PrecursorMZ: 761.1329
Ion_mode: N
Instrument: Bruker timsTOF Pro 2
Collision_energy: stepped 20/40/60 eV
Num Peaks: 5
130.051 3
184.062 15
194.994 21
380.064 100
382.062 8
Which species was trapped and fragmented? [2M-H]-. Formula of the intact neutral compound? C14H15ClF3N3O4. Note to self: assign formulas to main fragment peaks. 194.994 C6H3ClF3N2-, 184.062 C8H10NO4-. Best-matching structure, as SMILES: O=C(O)C1CN(C(=O)CCNc2ncc(C(F)(F)F)cc2Cl)CCO1.
